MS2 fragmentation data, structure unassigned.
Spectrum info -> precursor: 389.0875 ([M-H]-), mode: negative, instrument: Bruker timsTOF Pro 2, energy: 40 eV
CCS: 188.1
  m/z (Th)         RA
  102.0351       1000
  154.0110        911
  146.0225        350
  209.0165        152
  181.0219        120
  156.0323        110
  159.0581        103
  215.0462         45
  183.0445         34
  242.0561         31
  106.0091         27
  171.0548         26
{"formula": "C18H13F3N4O3", "smiles": "Cn1nc(C(=O)NCC(=O)Nc2ccc(F)c(F)c2F)c2ccccc2c1=O"}
